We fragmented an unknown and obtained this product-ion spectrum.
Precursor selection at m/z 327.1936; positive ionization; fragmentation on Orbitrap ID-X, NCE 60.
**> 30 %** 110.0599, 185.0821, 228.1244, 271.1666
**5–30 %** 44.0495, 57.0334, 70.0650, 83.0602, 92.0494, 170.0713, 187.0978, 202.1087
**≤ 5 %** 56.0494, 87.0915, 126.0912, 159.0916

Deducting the [M+H]+ adduct from the precursor gives 327.1936 - 1.0073 = 326.1863 Da.
Exam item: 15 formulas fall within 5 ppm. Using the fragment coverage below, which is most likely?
C14H31FN2OS2 +0.4 ppm, 39%
C17H22N6O +2.5 ppm, 100%
C13H27FN2O6 +3.1 ppm, 71%
C9H26N8O3S +4.5 ppm, 43%
C13H27FN2O6 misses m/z 170.0713; C17H22N6O gets it as C10H8N3+.
best_formula=C17H22N6O ppm_error=+2.5 rdbe=10
The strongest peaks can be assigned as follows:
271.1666 C14H19N6+, loss of C3H4O
228.1244 C12H14N5+, loss of C5H9NO
187.0978 C10H11N4+, loss of C7H12N2O
185.0821 C10H9N4+, loss of C7H14N2O
170.0713 C10H8N3+, loss of C7H15N3O
110.0599 C6H8NO+, loss of C11H15N5
70.0650 C4H8N+, loss of C13H15N5O
57.0334 C3H5O+, loss of C14H18N6
44.0495 C2H6N+, loss of C15H17N5O
Cleaved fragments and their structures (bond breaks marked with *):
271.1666 *N1CCN(c2ccc(Nc3cccc(C)n3)nn2)CC1
187.0978 *c1ccc(Nc2cccc(C)n2)nn1
185.0821 *c1ccc(Nc2cccc(C)n2)nn1
57.0334 *C(=O)CC
Best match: CCC(=O)N1CCN(c2ccc(Nc3cccc(C)n3)nn2)CC1 [C17H22N6O]
